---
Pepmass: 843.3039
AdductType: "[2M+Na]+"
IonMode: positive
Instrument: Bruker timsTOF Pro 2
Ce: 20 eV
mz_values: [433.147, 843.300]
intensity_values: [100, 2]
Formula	C19H21F3N4O3
